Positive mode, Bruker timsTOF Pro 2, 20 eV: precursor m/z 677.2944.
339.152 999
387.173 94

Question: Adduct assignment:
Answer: [2M+H]+
Question: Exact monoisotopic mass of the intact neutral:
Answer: 338.1442
Question: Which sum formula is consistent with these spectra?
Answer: C17H20F2N2O3
